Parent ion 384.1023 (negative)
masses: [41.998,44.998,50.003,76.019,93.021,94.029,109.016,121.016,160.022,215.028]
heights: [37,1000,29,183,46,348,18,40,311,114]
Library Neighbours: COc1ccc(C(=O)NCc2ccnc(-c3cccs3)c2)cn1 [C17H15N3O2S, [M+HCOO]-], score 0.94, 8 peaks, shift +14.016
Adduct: [M+HCOO]-
Formula: C18H17N3O2S
Fragments: 215.028 C11H7N2OS-, 94.029 C5H4NO-, 76.019 C5H2N-
Smiles: CCOc1ccc(C(=O)NCc2cncc(-c3cccs3)c2)cn1
Instrument: Orbitrap ID-X
Collision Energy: 60% (normalized)
